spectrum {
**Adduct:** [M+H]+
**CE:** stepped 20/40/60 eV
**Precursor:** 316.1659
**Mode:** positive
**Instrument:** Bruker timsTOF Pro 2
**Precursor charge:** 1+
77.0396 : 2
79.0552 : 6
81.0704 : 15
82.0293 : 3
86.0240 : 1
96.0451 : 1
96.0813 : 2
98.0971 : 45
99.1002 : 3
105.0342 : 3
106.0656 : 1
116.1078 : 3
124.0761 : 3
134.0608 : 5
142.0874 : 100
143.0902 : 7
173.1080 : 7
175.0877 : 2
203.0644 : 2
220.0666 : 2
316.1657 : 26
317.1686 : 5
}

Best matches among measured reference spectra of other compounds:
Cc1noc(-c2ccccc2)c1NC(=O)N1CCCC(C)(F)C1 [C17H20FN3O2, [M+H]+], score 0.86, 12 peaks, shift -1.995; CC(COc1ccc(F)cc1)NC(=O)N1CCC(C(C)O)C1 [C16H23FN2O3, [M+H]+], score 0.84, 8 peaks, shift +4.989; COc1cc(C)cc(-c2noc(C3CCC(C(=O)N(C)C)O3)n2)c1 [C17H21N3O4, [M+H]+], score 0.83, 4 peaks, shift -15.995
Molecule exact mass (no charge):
315.1583
Which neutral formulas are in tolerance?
C17H21N3O3 (+1.1 ppm), C14H25ClF3NO (+3.0 ppm), C9H25N5O5S (+3.1 ppm), C11H23F2N3O5 (-6.2 ppm), C17H24ClF2N (+6.6 ppm); 34 CHNOPSFCl formulas within 10 ppm
Give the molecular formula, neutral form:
C17H21N3O3
What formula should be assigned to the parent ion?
C17H22N3O3+
Structural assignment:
Cc1noc(-c2ccccc2)c1NC(=O)N1CC(C)CC(O)C1
